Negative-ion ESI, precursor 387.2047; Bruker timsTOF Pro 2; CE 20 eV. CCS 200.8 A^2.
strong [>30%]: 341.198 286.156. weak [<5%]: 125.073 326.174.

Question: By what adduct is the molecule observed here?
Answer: [M+HCOO]-
Question: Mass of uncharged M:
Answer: 342.2056
Question: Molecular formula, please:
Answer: C19H26N4O2
Question: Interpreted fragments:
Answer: 341.198 C19H25N4O2-, 286.156 C16H20N3O2-, 125.073 C6H9N2O-
Question: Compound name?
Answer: 1-(1-benzyl-4-methylpyrrolidin-3-yl)-3-(3-ethyl-5-methyl-1,2-oxazol-4-yl)urea
Question: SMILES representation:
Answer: CCc1noc(C)c1NC(=O)NC1CN(Cc2ccccc2)CC1C
